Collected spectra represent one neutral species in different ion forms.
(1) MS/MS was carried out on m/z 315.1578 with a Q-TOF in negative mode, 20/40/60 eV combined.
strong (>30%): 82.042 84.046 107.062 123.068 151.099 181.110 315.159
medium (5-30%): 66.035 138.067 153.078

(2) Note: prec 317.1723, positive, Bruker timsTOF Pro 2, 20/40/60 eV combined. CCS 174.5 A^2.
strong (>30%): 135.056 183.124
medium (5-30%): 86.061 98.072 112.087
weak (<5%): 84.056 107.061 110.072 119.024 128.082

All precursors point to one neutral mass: 316.1651 from 315.1578 as [M-H]-, 316.1650 from 317.1723 as [M+H]+.
Q: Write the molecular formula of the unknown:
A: C15H20N6O2
Q: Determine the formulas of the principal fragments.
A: from the [M-H]- precursor, 181.110 C8H13N4O-, 151.099 C7H11N4-, 107.062 C6H7N2-, 84.046 C4H6NO-, 82.042 C3H4N3-
Q: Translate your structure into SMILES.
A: CCn1cnnc1C1CN(C(=O)Nc2cncc(C)c2)CCO1
